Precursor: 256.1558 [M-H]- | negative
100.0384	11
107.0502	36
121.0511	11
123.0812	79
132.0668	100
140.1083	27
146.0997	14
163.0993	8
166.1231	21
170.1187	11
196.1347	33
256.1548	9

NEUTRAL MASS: 257.1627
CANDIDATE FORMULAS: C13H23NO4 (+1.4 ppm), C14H19N5 (-3.8 ppm), C11H20FN5O (-8.2 ppm); 4 CHNOPSFCl formulas within 10 ppm
FORMULA: C13H23NO4
SMILES: COCCC(NC(=O)C1C(C)(C)C1(C)C)C(=O)O
INSTRUMENT: Bruker timsTOF Pro 2
COLLISION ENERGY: 40 eV
CCS: 170.9
